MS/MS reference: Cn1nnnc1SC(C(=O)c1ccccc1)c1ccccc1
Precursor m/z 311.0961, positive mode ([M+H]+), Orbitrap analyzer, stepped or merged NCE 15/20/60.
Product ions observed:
195.0805 100
167.0854 66
152.0616 36
165.0696 35
166.0774 12
311.0966 6
